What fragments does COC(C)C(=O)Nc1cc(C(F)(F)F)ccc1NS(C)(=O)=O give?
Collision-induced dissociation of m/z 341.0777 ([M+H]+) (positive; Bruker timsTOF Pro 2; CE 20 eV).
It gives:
large: 176.057 255.041
medium: 202.073 203.044 262.096 281.058
small: 187.048 256.040 262.088 341.074
Collision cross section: 169.7
